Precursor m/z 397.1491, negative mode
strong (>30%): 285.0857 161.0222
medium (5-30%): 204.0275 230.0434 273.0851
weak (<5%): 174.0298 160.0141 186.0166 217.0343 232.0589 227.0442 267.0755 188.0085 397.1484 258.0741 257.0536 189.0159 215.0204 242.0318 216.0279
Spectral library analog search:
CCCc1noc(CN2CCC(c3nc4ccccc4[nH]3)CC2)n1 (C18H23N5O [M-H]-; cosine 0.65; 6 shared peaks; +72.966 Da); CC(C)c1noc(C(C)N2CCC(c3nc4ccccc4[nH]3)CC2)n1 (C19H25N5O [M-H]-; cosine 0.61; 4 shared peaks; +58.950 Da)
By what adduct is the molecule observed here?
[M-H]-
Formula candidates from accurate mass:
C18H21F3N4O3 (-0.5 ppm), C17H28F2O6S (-2.7 ppm), C14H23N8O4P (-4.0 ppm), C20H24F2O6 (+5.7 ppm), C10H22F4N6O6 (+6.7 ppm); 132 CHNOPSFCl formulas within 10 ppm
Formula:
C18H21F3N4O3
Which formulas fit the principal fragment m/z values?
285.0857 C13H12F3N2O2-; 230.0434 C10H7F3NO2-; 204.0275 C8H5F3NO2-; 174.0298 C8H4N3O2-; 161.0222 C7H4F3O-
Structure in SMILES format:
C(c1nc(C(C)C)no1)N1CCN(C(=O)c2ccc(C(F)(F)F)cc2O)CC1
MS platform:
Bruker timsTOF Pro 2
CE:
40 eV
Collision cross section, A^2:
198.9
